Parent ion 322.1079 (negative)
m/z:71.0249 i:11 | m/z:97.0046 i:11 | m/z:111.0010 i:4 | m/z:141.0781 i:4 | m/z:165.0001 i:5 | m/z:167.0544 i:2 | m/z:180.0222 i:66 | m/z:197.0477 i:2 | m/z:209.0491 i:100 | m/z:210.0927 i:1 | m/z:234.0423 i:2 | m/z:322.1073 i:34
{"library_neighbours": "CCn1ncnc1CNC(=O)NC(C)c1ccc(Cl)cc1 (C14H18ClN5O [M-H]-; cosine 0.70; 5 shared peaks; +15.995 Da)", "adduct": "[M-H]-", "formula": "C14H18ClN5O2", "fragments": "209.0491 C10H10ClN2O-, 180.0222 C9H7ClNO-, 71.0249 C2H3N2O-", "rdbe": "8", "groups": "urea, benzene ring, aryl chloride", "smiles": "CC(NC(=O)NCc1nc(N(C)C)no1)c1ccc(Cl)cc1", "instrument": "Bruker timsTOF Pro 2", "collision_energy": "20 eV", "ccs": "179.9"}
